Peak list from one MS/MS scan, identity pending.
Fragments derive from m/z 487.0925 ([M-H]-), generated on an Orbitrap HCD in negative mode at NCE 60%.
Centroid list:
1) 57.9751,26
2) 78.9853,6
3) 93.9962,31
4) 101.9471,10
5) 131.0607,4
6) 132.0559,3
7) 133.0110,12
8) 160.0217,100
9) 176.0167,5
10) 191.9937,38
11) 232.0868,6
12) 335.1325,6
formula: C22H24N4O3S3
smiles: CS(=O)(=O)N1CCN(c2ccccc2NC(=O)CSc2nc(-c3ccccc3)cs2)CC1
